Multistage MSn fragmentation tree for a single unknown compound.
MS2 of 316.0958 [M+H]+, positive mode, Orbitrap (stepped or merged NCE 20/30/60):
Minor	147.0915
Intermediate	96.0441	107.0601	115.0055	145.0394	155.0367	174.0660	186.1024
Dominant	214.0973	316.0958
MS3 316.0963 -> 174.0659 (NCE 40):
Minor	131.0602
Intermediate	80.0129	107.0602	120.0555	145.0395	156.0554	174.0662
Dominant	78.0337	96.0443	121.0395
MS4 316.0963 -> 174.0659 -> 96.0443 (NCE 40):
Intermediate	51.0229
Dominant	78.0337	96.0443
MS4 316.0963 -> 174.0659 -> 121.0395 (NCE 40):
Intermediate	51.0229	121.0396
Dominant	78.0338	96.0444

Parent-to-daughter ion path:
C15H15ClN5O+ -(C6H7ClN2)-> C9H8N3O+ -(C3H3N)-> C6H5N2O+
FORMULA	C15H14ClN5O
SMILES	O=c1cc(N2CC(Cn3cc(Cl)cn3)C2)nc2ccccn12
NAME	2-{3-[(4-chloro-1H-pyrazol-1-yl)methyl]azetidin-1-yl}-4H-pyrido[1,2-a]pyrimidin-4-one
